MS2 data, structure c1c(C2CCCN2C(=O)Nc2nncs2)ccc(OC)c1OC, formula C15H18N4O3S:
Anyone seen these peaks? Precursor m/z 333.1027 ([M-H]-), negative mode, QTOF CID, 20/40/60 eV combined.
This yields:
mz,intensity,formula
148.0765,2,C9H10NO-
149.0112,8,
164.0352,16,
175.0645,4,
176.0714,12,C10H10NO2-
232.0858,18,
259.0972,6,
274.1199,100,
333.1029,87,C15H17N4O3S-
Ion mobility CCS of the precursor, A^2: 180.7
